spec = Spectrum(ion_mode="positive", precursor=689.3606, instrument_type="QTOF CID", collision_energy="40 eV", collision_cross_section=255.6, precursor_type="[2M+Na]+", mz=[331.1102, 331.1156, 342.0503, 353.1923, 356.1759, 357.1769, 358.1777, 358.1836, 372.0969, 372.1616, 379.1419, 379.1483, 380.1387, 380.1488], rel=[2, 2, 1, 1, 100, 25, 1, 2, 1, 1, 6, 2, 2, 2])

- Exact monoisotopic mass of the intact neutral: 333.1853
- Formula: C18H24FN3O2
- Degree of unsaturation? 8
